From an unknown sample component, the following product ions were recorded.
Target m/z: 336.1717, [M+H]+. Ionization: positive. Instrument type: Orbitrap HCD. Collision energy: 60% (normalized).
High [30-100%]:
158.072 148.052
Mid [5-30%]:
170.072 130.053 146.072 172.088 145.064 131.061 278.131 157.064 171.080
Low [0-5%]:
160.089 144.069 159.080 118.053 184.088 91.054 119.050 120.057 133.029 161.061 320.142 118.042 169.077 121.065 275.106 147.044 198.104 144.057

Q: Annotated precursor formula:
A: C20H22N3O2+
Q: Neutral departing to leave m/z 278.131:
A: C3H6O
Q: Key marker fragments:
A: 91.054 = benzyl/tropylium
Q: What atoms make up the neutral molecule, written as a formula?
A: C20H21N3O2
Q: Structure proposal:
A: COc1cccc(C2CCN(c3ncnc4ccccc34)C2)c1OC
